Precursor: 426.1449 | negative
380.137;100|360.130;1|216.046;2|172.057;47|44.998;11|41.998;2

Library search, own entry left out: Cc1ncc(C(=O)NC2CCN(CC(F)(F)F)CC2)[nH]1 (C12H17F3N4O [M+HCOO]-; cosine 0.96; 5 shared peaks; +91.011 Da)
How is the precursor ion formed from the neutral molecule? [M+HCOO]-
Anyone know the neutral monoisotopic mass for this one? 381.1464
Assigned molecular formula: C19H19F4N3O
Precursor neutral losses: CH2O2 (formic acid from the adduct) to 380.137
Anyone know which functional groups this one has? amide; tertiary amine; benzene ring; pyridine; piperidine; trifluoromethyl; aryl fluoride
Predicted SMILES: O=C(NC1CCN(CC(F)(F)F)CC1)c1ccc(-c2cccc(F)c2)nc1
Which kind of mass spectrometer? Orbitrap ID-X
Energy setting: stepped or merged NCE 15/20/60
